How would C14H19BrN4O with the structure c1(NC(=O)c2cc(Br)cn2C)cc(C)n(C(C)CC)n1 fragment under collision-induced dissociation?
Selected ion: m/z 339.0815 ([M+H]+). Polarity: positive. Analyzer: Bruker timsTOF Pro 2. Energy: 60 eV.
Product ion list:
81.057  1000; 124.051  715; 185.956  307; 80.050  269; 96.056  246; 157.961  109
